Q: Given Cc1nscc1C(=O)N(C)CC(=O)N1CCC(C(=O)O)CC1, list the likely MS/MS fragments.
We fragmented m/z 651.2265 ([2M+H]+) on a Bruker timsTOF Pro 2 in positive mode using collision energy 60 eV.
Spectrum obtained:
126.001 [41] C5H4NOS+;
169.044 [100] C7H9N2OS+;
169.106 [3];
197.035 [23]
Ion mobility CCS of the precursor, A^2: 236.8
